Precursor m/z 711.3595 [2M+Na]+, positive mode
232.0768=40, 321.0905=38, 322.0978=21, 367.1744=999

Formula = C18H24N4O3
Smiles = CCC(NC(=O)C1CCCN1C(=O)c1ccco1)c1cnn(CC)c1
Instrument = Bruker timsTOF Pro 2
Collision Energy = 20/40/60 eV combined
Ccs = 250.7
